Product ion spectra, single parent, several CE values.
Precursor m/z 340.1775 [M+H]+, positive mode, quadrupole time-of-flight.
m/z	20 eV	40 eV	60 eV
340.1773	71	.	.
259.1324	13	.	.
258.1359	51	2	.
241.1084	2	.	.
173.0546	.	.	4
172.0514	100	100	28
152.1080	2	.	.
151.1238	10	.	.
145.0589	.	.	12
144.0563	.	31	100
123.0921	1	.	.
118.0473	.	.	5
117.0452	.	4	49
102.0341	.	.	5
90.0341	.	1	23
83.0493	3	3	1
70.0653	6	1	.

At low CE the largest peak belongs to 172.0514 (C9H6N3O+); by high CE, 144.0563 (C8H6N3+) is largest.
Q: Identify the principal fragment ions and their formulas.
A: 258.1359 C13H16N5O+, 172.0514 C9H6N3O+, 144.0563 C8H6N3+, 117.0452 C7H5N2+, 90.0341 C6H4N+
Q: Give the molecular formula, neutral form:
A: C18H21N5O2
Q: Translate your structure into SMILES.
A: CC1CC1C(=O)NC1CCN(C(=O)c2ccc(-c3ncn[nH]3)cc2)C1
